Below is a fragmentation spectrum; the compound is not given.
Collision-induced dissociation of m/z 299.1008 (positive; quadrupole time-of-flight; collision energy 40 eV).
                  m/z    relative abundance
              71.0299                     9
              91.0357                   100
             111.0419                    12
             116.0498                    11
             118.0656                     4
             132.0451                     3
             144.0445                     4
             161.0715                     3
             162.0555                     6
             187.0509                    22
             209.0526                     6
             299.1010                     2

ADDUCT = [M+H]+
FORMULA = C14H13F3N2O2
RDBE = 8
GROUPS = amide; benzene ring; trifluoromethyl
SMILES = CC(C)(C(=O)Nc1nc(-c2ccccc2)co1)C(F)(F)F
